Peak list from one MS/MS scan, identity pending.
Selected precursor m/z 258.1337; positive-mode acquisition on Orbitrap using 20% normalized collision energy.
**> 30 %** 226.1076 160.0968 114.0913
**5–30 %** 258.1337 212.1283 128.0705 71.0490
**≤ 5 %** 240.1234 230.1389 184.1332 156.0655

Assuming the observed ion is [M+H]+, M is 258.1337 - 1.0073 = 257.1264 Da.
Only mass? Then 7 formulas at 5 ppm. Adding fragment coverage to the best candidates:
C8H15F4N5 +0.3 ppm, 0%
C12H19NO5 +0.4 ppm, 100%
C10H21F2NO2S +1.2 ppm, 60%
C13H15N5O -4.8 ppm, 25%
m/z 160.0968 fits C12H19NO5 (as C7H14NO3+) and rules out C10H21F2NO2S.
Record: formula C12H19NO5; mass accuracy +0.4 ppm; RDBE 4; chosen by fragment support.
Observed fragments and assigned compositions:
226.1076 C11H16NO4+, loss of methanol (CH4O)
212.1283 C11H18NO3+, loss of formic acid (or H2O + CO) (CH2O2)
160.0968 C7H14NO3+, loss of C5H6O2
128.0705 C6H10NO2+, loss of C6H10O3
114.0913 C6H12NO+, loss of C6H8O4
71.0490 C4H7O+, loss of C8H13NO4
For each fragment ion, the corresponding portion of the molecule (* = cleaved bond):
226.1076 *CC1(C(=O)O)CCCN1C(=O)C1CCCO1
212.1283 *C1(COC)CCCN1C(=O)C1CCCO1
160.0968 *N1CCCC1(COC)C(=O)O
114.0913 *N1CCCC1(*)COC
The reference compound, C(=O)(C1CCCO1)N1CCCC1(COC)C(=O)O, has the formula C12H19NO5.
